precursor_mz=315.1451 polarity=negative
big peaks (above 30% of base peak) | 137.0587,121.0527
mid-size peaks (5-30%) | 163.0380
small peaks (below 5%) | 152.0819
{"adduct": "[M-H]-", "formula": "C16H20N4O3", "precursor_ion": "C16H19N4O3-", "fragments": "163.0380 C7H5N3O2-, 152.0819 C7H10N3O-, 137.0587 C6H7N3O-", "smiles": "COc1ccc(NC(=O)Nc2c(C)nc(OC)nc2C)c(C)c1", "name": "1-(4-methoxy-2-methylphenyl)-3-(2-methoxy-4,6-dimethylpyrimidin-5-yl)urea", "instrument": "Orbitrap ID-X", "collision_energy": "NCE 60%"}
